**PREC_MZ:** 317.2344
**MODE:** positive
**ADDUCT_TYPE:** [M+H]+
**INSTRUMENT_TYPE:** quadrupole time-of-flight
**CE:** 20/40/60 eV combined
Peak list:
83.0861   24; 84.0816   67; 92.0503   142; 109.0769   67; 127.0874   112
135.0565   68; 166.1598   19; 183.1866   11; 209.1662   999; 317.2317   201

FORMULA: C18H28N4O
GROUPS: tertiary amine; urea; pyridine; piperidine
SMILES: c1(CNC(=O)NC2CCN(C3CCCCC3)CC2)ccccn1
